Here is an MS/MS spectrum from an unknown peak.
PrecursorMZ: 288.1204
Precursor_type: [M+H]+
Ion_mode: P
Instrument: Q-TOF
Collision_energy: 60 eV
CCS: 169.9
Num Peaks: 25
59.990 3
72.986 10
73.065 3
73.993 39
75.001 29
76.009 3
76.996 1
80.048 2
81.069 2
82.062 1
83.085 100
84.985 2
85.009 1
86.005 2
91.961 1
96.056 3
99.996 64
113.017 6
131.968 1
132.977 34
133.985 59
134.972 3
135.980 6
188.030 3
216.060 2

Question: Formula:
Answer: C12H21N3OS2
Question: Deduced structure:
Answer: CC(C)(O)CSc1nnc(NC2CCCCC2)s1
